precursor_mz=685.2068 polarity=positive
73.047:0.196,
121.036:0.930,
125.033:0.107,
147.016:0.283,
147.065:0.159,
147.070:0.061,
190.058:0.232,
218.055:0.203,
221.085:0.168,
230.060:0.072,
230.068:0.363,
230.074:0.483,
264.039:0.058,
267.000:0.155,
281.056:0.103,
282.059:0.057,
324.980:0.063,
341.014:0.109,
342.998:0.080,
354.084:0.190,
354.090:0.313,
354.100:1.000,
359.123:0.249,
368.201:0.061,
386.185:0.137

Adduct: [2M+Na]+
Formula: C15H14FN5O3
Fragments: 147.016 C5H4N2NaO2+
Name: 1-{1-[3-(4-fluorophenyl)-1,2,4-oxadiazol-5-yl]ethyl}-3-(5-methyl-1,2-oxazol-3-yl)urea
Smiles: Cc1cc(NC(=O)NC(C)c2nc(-c3ccc(F)cc3)no2)no1
Instrument: Bruker timsTOF Pro 2
Collision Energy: 60 eV
Ccs: 245.5
